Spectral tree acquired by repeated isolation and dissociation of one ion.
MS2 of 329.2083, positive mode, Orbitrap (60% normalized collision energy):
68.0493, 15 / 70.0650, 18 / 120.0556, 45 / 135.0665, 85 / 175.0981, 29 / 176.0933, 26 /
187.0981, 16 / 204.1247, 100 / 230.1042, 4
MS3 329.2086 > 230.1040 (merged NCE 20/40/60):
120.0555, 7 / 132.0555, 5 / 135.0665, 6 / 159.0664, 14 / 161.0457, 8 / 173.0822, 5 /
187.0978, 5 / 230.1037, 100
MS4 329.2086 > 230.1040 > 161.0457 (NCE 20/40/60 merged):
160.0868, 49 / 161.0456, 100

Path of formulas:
C17H25N6O+ -(C6H13N)-> C11H12N5O+
adduct	[M+H]+
formula	C17H24N6O
smiles	CC1CCCC1NC(=O)N1CCC(Nc2ccc3nccn3n2)C1
